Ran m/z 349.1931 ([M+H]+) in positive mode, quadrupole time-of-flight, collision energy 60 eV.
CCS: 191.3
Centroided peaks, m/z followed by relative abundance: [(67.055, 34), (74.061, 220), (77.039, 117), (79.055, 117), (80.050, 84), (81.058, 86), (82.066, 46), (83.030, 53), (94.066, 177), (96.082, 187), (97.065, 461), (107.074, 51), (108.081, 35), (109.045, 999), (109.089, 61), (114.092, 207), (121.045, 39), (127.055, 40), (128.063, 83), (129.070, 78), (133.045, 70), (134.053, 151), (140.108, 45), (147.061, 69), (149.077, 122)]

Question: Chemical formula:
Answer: C19H25FN2O3
Question: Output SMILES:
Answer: CC1OCCC12CN(C(=O)NC1CC(c3cccc(F)c3)C1)CCO2
